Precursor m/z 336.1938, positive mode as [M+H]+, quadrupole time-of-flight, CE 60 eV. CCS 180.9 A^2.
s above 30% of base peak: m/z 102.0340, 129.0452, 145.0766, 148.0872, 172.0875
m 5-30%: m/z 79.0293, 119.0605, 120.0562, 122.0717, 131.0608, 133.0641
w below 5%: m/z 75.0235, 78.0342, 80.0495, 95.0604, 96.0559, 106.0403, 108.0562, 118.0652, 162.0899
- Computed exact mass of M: 335.1858
- Formula, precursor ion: C18H22N7+
- Fragment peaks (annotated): 172.0875 C10H10N3+; 148.0872 C8H10N3+; 133.0641 C7H7N3+; 131.0608 C8H7N2+; 129.0452 C8H5N2+; 122.0717 C6H8N3+; 120.0562 C6H6N3+; 79.0293 C4H3N2+
- Which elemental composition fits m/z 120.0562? C6H6N3+
- Anyone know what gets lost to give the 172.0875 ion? C8H12N4
- Composition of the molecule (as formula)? C18H21N7
- DBE: 12
- Groups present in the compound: tertiary amine; aniline nitrogen; benzene ring; piperazine; pyrimidine
- Translate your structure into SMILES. c1cnc(N2CCN(CCNc3cnc4ccccc4n3)CC2)nc1
